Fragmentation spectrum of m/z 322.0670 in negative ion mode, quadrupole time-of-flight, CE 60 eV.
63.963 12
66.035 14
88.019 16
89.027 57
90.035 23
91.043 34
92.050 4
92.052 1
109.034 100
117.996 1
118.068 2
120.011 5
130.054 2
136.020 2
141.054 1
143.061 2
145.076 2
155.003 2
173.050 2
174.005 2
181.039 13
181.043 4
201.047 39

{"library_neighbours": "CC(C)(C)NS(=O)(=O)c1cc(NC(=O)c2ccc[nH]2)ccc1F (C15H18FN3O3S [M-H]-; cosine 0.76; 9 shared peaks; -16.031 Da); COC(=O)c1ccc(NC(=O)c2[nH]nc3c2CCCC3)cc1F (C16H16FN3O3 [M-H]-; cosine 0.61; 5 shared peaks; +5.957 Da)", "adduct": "[M-H]-", "formula": "C14H14FN3O3S", "fragments": "201.047 C11H6FN2O-; 91.043 C6H5N-; 90.035 C6H4N-; 89.027 C6H3N-; 88.019 C6H2N-", "groups": "amide, sulfonamide, benzene ring, aryl fluoride", "smiles": "Fc1ccc(NC(=O)c2ccc[nH]2)cc1S(=O)(=O)NC1CC1", "name": "N-[3-(cyclopropylsulfamoyl)-4-fluorophenyl]-1H-pyrrole-2-carboxamide"}
